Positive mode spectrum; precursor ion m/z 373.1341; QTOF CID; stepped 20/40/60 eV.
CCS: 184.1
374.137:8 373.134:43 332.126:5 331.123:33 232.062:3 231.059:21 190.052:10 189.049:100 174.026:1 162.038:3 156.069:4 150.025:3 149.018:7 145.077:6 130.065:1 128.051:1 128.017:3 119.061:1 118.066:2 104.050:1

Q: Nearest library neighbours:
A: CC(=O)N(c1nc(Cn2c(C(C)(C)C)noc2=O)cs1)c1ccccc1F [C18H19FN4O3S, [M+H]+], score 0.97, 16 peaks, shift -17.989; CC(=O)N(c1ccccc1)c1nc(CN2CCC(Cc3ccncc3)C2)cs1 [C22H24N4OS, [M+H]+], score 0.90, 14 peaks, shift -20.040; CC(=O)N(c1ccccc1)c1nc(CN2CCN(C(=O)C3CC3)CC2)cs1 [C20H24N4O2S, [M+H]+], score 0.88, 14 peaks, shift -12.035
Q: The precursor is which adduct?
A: [M+H]+
Q: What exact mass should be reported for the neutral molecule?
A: 372.1256
Q: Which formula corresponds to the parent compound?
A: C18H20N4O3S
Q: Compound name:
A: N-{4-[(3-tert-butyl-5-oxo-4,5-dihydro-1,2,4-oxadiazol-4-yl)methyl]-1,3-thiazol-2-yl}-N-phenylacetamide
Q: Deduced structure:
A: CC(=O)N(c1ccccc1)c1nc(Cn2c(C(C)(C)C)noc2=O)cs1
